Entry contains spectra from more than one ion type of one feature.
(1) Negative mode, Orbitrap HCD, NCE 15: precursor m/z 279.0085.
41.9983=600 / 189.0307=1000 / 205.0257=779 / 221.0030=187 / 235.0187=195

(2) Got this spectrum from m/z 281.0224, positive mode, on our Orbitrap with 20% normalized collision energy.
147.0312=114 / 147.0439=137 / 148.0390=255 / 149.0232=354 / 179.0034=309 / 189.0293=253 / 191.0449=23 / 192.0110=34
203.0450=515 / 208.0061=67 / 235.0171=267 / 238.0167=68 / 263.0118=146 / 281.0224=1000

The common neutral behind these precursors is 280.0158 from 279.0085 as [M-H]-, 280.0151 from 281.0224 as [M+H]+.
{"formula": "C11H8N2O5S", "fragments": "from the [M+H]+ precursor, 263.0118 C11H7N2O4S+; 235.0171 C10H7N2O3S+; 189.0293 C9H5N2O3+", "smiles": "OC(=O)CSc1nnc(-c2ccc3c(c2)OCO3)o1"}
